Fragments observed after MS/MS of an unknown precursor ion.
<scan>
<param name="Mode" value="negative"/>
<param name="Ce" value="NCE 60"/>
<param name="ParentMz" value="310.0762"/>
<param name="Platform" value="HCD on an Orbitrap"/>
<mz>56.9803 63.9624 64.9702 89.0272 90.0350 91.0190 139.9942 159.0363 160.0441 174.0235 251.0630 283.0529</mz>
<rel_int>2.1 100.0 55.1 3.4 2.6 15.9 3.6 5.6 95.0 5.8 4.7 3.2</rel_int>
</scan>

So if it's [M-H]-, the molecule itself is 310.0762 + 1.0073 = 311.0835 Da.
At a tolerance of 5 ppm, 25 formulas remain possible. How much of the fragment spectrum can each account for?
C11H18FNO6S -1.3 ppm, 97%
C12H11F2N5O3 +1.5 ppm, 46%
C14H17NO5S +2.4 ppm, 100%
C12H19F2NO2S2 +3.1 ppm, 100%
Fragment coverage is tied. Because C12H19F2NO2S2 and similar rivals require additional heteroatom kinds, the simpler C14H17NO5S is chosen (+2.4 ppm; RDBE 7).
Fragment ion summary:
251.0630 C12H13NO3S-, loss of C2H3O2
174.0235 C6H8NO3S-, loss of C8H8O2
160.0441 C6H10NO2S-, loss of C8H6O3
159.0363 C6H9NO2S-, loss of C8H7O3
91.0190 C6H3O-, loss of C8H13NO4S
64.9702 HO2S-, loss of C14H15NO3
63.9624 O2S-, loss of C14H16NO3
Matched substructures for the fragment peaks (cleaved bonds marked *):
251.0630 *Oc1cc(*)ccc1S(=O)(=O)NC1CC=CCC1
160.0441 *S(=O)(=O)NC1CC=CCC1
159.0363 *S(=O)(=O)NC1CC=CCC1
Everything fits COc1cc(C(=O)O)ccc1S(=O)(=O)NC1CC=CCC1, a C14H17NO5S molecule.
